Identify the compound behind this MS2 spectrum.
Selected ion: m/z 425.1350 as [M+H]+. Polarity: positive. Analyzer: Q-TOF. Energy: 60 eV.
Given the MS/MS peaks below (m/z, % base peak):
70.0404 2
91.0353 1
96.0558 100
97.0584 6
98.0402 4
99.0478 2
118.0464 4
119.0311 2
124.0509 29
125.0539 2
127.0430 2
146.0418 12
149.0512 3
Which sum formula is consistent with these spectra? C18H16F4N6O2. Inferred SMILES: O=C(CCc1nnc[nH]1)N1CCC(c2nc(-c3ccc(F)cc3)no2)(C(F)(F)F)C1.
